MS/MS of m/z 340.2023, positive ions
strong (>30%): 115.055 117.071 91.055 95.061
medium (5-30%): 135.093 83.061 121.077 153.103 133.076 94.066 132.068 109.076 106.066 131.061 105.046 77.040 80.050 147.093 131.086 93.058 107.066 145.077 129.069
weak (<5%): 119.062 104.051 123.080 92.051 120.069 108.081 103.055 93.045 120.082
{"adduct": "[M+H]+", "candidate_formulas": "C20H25N3O2 (+1.0 ppm), C18H30NO3P (-3.9 ppm), C16H21N9 (+8.9 ppm), C15H23F2N7 (-9.7 ppm); 29 CHNOPSFCl formulas within 10 ppm", "formula": "C20H25N3O2", "fragments": "135.093 C8H11N2+, 117.071 C9H9+, 115.055 C9H7+, 95.061 C5H7N2+, 91.055 C7H7+", "diagnostic_ions": "91.055 = benzyl/tropylium", "groups": "amide; alcohol; benzene ring; pyrrolidine; pyrazole", "smiles": "c1cccc(C=CCCC(=O)N2CC(CO)C(c3cnn(C)c3)C2)c1", "instrument": "Bruker timsTOF Pro 2", "collision_energy": "60 eV", "ccs": "192.2"}
